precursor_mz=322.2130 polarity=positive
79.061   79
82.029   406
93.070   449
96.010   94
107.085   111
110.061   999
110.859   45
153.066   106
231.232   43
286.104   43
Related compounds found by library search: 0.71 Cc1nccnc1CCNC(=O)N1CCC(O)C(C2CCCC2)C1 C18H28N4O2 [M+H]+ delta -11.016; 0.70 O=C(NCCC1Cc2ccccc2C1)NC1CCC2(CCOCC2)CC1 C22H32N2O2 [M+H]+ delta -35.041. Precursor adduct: [M+H]+. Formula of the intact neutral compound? C17H27N3O3. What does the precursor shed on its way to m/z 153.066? C10H19NO. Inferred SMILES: CCn1cc(CNC(=O)CCCC2CCCCC2)c(=O)[nH]c1=O. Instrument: Bruker timsTOF Pro 2. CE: 60 eV. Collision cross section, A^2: 186.0.
